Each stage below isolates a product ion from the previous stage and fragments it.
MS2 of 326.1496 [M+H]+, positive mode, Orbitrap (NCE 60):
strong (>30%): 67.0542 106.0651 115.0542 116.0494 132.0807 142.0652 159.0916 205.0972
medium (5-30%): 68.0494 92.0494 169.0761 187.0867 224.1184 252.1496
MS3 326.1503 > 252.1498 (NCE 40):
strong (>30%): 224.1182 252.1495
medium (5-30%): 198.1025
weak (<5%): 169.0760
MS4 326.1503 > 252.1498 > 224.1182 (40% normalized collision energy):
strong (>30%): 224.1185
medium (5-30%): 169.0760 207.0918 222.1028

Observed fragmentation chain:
C18H20N3O3+ -(C2H2O3)-> C16H18N3+ -(C2H4)-> C14H14N3+
Identify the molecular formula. C18H19N3O3
Which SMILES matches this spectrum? O=C(O)c1cccc(N2CCCC(C(=O)Nc3ccccc3)C2)n1
